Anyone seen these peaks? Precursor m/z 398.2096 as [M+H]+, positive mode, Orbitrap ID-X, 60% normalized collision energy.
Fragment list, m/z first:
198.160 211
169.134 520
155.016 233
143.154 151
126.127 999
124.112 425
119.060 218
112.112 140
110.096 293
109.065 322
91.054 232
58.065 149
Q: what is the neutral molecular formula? C19H31N3O4S. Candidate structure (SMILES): Cc1ccc(S(=O)(=O)NC(C(=O)NCC2(C)CCN(C)CC2)C(C)O)cc1.
